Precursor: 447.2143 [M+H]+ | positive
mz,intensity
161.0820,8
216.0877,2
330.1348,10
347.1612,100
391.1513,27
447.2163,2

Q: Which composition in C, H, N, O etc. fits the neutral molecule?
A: C24H26N6O3
Q: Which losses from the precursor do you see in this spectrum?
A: C4H8 (butene) to 391.1513; C5H8O2 (a Boc group, as isobutene + CO2) to 347.1612
Q: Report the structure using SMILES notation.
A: c1cccc2ncnc(NNC(=O)C(Cc3c[nH]c4ccccc34)NC(=O)OC(C)(C)C)c12
Q: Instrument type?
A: Orbitrap ID-X
Q: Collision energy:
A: 15% (normalized)
